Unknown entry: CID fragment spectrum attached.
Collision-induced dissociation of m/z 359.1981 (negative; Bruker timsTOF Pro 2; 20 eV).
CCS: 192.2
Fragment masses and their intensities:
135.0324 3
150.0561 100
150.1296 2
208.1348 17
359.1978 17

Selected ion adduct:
[M-H]-
Neutral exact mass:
360.2049
What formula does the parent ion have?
C20H27N2O4-
Main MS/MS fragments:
208.1348 C12H18NO2-; 150.0561 C8H8NO2-
State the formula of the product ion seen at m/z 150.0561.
C8H8NO2-
Proposed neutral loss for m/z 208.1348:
C8H9NO2
Formula:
C20H28N2O4
Unsaturation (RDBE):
8
What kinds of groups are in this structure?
ester; amide; methoxy; benzene ring
What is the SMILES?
COC(=O)c1cccc(NC(=O)C2(CC(=O)NC(C)(C)C)CCCC2)c1
